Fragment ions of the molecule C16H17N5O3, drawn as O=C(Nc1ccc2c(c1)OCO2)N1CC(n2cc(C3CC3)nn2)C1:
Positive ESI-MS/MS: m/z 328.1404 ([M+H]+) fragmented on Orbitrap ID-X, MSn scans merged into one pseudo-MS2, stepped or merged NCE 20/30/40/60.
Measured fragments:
'328.1406','19' [C16H18N5O3+]
'191.0926','8' [C9H11N4O+]
'163.0866','13' [C9H11N2O+]
'120.0806','10'
'110.0711','28' [C5H8N3+]
'94.0649','11' [C6H8N+]
'82.0649','8'
'56.0493','100' [C3H6N+]
